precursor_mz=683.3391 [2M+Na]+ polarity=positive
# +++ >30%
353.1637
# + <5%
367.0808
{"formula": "C19H23FN2O2", "instrument": "Bruker timsTOF Pro 2", "collision_energy": "60 eV", "ccs": "256.7"}
